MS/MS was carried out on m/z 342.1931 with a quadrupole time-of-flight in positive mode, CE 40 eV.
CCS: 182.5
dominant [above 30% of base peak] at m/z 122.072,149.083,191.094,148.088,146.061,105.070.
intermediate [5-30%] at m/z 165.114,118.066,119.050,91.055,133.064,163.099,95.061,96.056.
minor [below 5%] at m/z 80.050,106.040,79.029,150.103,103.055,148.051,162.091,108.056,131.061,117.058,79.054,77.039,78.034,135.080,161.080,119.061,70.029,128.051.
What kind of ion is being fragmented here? [M+H]+. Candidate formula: C18H23N5O2. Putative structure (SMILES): COCc1ccccc1CNC(=O)N1CCN(c2ncccn2)CC1.
